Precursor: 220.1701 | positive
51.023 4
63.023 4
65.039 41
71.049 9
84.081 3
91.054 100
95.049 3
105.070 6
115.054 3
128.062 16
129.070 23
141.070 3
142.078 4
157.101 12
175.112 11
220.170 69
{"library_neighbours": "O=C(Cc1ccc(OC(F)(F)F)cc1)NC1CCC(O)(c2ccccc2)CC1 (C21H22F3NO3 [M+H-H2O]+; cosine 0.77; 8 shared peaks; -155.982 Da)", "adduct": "[M+H]+", "formula": "C14H21NO", "fragments": "175.112 C12H15O+, 157.101 C12H13+, 129.070 C10H9+, 128.062 C10H8+, 105.070 C8H9+, 91.054 C7H7+, 71.049 C4H7O+, 65.039 C5H5+", "neutral_losses": "C2H7N (dimethylamine or ethylamine) to 175.112", "diagnostic_ions": "91.054 = benzyl/tropylium", "groups": "secondary amine, benzene ring", "smiles": "CCNC(Cc1ccccc1)C1CCCO1", "name": "Zylofuramine", "instrument": "Orbitrap ID-X, MSn scans merged into one pseudo-MS2", "collision_energy": "merged NCE 20/30/40/60"}
